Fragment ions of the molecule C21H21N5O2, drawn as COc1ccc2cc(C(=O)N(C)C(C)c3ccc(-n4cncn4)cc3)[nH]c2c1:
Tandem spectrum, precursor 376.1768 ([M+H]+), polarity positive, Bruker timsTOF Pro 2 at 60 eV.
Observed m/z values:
m/z: 160.0875, rel: 100
m/z: 172.0875, rel: 53
m/z: 173.0941, rel: 43
m/z: 146.0687, rel: 42
m/z: 131.0608, rel: 36
m/z: 145.0744, rel: 36
m/z: 118.0657, rel: 36
m/z: 119.0496, rel: 36
m/z: 91.0547, rel: 35
m/z: 117.0593, rel: 32
m/z: 203.1298, rel: 30
m/z: 133.0528, rel: 9
m/z: 188.1061, rel: 9
m/z: 128.0499, rel: 9
m/z: 116.0522, rel: 8
m/z: 174.0554, rel: 8
m/z: 103.0546, rel: 8
m/z: 157.0641, rel: 7
m/z: 104.0620, rel: 6
m/z: 130.0656, rel: 5
Ion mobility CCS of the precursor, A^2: 205.2
